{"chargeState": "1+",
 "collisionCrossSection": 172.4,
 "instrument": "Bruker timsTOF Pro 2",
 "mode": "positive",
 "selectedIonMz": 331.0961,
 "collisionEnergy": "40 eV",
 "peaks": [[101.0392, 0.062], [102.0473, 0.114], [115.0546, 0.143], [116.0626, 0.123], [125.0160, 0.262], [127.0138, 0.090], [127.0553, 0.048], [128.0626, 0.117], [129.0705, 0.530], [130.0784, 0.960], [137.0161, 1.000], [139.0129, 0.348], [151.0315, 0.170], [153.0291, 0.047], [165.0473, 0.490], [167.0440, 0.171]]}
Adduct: [M+H]+
Neutral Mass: 330.0884
Precursor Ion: C16H16ClN4O2+
Fragments: 165.0473 C10H10Cl+; 137.0161 C8H6Cl+; 130.0784 C10H10+; 129.0705 C10H9+; 125.0160 C7H6Cl+
Formula: C16H15ClN4O2
Rdbe: 11
Groups: benzene ring; aryl chloride
Smiles: Cc1nc(Cc2noc(C3(c4cccc(Cl)c4)CCC3)n2)no1
